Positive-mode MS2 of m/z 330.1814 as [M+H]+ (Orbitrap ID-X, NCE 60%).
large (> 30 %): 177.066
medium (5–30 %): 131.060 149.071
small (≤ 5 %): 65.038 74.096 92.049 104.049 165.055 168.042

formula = C18H23N3O3
smiles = Cc1cccc2nc(C(=O)N3CCCC(C(C)(C)C(=O)O)C3)cn12
